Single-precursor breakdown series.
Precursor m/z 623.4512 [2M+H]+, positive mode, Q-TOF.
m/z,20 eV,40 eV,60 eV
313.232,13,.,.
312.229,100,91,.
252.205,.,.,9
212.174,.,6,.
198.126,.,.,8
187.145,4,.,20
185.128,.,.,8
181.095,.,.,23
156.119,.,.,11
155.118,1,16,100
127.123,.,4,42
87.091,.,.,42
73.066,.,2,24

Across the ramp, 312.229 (C16H30N3O3+) is the base peak at the low end and 155.118 (C8H15N2O+) at the high end.
{"fragments": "312.229 C16H30N3O3+, 187.145 C9H19N2O2+, 181.095 C9H13N2O2+, 155.118 C8H15N2O+, 127.123 C7H15N2+, 87.091 C4H11N2+, 73.066 C4H9O+", "formula": "C16H29N3O3", "smiles": "COC(C)(C)C(=O)N1CCN(C(=O)NC2CCCCC2)CC1"}
